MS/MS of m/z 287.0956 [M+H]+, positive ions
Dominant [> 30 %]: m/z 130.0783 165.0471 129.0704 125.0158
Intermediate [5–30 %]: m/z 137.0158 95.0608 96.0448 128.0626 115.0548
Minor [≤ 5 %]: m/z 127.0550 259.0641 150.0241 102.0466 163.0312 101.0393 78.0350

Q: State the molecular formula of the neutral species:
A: C16H15ClN2O
Q: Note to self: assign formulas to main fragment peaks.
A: 165.0471 C10H10Cl+; 130.0783 C10H10+; 129.0704 C10H9+
Q: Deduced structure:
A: c1cccc(Cl)c1C1(C(=O)Nc2ccncc2)CCC1
Q: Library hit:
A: 1-(2-chlorophenyl)-N-(pyridin-4-yl)cyclobutane-1-carboxamide
Q: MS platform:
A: Bruker timsTOF Pro 2
Q: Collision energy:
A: 40 eV
Q: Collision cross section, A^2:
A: 167.3
